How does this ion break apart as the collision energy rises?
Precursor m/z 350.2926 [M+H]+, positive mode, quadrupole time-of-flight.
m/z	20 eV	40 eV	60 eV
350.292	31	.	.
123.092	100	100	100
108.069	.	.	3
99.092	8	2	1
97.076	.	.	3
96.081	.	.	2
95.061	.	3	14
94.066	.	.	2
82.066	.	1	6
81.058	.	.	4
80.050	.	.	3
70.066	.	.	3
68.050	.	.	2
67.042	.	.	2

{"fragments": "123.092 C7H11N2+, 95.061 C5H7N2+", "formula": "C19H35N5O", "smiles": "CCc1nn(C)cc1CN1CCN(CC2CN(C(C)C)CCO2)CC1", "name": "2-({4-[(3-ethyl-1-methyl-1H-pyrazol-4-yl)methyl]piperazin-1-yl}methyl)-4-(propan-2-yl)morpholine"}
